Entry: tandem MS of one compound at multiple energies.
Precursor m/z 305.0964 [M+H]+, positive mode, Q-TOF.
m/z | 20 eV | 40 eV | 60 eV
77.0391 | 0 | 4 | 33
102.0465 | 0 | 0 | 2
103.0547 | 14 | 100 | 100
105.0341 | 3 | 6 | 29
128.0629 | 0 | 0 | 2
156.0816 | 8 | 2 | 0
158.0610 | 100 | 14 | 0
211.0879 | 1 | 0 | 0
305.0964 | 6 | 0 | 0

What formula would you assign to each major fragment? 158.0610 C10H8NO+, 77.0391 C6H5+
State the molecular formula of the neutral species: C15H16N2O3S
Which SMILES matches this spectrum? c1ccc(-c2cnc(CN(CC#C)S(=O)(=O)CC)o2)cc1
Can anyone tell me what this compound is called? N-[(5-phenyl-1,3-oxazol-2-yl)methyl]-N-(prop-2-yn-1-yl)ethane-1-sulfonamide
